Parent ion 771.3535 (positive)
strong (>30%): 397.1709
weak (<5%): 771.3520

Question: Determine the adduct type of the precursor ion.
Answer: [2M+Na]+
Question: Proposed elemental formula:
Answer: C18H25F3N2O3
Question: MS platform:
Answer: Bruker timsTOF Pro 2
Question: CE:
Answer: 20 eV
Question: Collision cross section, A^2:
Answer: 263.3
